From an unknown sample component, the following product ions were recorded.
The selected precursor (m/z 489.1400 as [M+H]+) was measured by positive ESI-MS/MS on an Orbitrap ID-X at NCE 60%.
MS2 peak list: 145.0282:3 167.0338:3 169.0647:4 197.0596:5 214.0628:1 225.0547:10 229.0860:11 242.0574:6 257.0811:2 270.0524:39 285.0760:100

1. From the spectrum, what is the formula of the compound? C24H24O11
2. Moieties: ester; phenol; alcohol; methoxy; glycoside; benzene ring
3. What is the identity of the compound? 6''-O-ACETYLGLYCITIN
4. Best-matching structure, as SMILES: COc1cc2c(=O)c(-c3ccc(O)cc3)coc2cc1OC1OC(COC(C)=O)C(O)C(O)C1O
5. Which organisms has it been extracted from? Glycine max
